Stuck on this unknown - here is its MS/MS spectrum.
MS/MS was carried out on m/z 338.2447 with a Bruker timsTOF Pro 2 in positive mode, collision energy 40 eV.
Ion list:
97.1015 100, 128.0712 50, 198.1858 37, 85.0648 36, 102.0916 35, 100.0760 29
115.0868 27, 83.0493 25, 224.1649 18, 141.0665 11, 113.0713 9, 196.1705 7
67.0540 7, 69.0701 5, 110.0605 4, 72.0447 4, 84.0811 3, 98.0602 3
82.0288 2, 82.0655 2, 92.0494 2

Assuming [M+H]+, subtracting the adduct gives 338.2447 - 1.0073 = 337.2374 Da for the neutral.
Only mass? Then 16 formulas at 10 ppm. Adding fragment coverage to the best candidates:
C18H31N3O3 +2.6 ppm, 98%
C12H32N7O2P +5.7 ppm, 94%
C11H28FN9O2 +7.2 ppm, 83%
C13H29F2N7O -8.1 ppm, 77%
C16H30F3N3O +9.9 ppm, 77%
Taking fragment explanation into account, C18H31N3O3 ranks highest (+2.6 ppm; RDBE 5).
Fragment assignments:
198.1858 C12H24NO+, loss of C6H8N2O2
128.0712 C6H10NO2+, loss of C12H22N2O
115.0868 C5H11N2O+, loss of C13H21NO2
102.0916 C5H12NO+, loss of C13H20N2O2
100.0760 C5H10NO+, loss of C13H22N2O2
97.1015 C7H13+, loss of C11H19N3O3
85.0648 C5H9O+, loss of C13H23N3O2
Fragment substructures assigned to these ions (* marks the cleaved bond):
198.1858 *N(CC1CCCO1)C1CCC(C)CC1
128.0712 *C(=O)N(*)CC1CCCO1
115.0868 *NC1CCN(C)C1=O
102.0916 *N(*)CC1CCCO1
Compound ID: 3-(1-methyl-2-oxopyrrolidin-3-yl)-1-(4-methylcyclohexyl)-1-[(oxolan-2-yl)methyl]urea; molecular formula C18H31N3O3; SMILES CC1CCC(N(CC2CCCO2)C(=O)NC2CCN(C)C2=O)CC1
